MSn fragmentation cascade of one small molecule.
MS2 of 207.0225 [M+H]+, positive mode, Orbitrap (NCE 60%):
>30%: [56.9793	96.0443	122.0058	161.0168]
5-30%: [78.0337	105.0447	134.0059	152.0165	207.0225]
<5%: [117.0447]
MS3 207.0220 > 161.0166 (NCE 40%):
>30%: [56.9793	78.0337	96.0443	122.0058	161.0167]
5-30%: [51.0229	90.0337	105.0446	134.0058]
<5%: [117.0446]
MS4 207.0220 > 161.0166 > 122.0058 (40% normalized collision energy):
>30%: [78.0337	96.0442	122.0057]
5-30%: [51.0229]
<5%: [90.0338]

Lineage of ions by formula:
C9H7N2O2S+ -(CH2O2)-> C8H5N2S+ -(C2HN)-> C6H4NS+
{"formula": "C9H6N2O2S", "smiles": "O=C(O)c1csc(-c2ccccn2)n1"}
